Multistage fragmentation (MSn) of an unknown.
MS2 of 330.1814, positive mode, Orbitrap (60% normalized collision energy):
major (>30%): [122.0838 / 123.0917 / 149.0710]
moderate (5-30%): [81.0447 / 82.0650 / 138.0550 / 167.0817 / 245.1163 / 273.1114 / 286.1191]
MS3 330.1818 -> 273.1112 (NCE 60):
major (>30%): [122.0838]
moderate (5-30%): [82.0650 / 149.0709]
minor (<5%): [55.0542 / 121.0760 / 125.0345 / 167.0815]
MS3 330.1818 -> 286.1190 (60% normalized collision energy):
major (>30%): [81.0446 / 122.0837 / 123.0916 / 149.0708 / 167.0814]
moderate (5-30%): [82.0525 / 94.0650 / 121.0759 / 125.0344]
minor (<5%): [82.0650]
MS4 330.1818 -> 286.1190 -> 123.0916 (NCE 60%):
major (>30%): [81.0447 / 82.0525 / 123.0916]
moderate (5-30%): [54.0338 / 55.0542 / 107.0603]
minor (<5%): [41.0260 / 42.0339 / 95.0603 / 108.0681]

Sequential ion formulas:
C18H24N3O3+ -(C4H9)-> C14H15N3O3+
C18H24N3O3+ -(C3H8)-> C15H16N3O3+ -(C8H5NO3)-> C7H11N2+
1. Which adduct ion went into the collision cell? [M+H]+
2. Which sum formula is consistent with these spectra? C18H23N3O3
3. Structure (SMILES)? COc1ccc(NC(=O)c2cnc3n2CCCC3)cc1OC(C)C
